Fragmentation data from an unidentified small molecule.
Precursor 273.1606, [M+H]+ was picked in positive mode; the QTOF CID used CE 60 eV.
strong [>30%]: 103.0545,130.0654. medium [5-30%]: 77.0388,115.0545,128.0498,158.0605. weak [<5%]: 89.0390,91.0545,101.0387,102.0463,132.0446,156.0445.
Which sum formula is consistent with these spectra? C16H20N2O2
Compound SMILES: C1CCC(CCNCc2cc3ccccc3nc2O)O1
Library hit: 3-({[2-(oxolan-2-yl)ethyl]amino}methyl)quinolin-2-ol
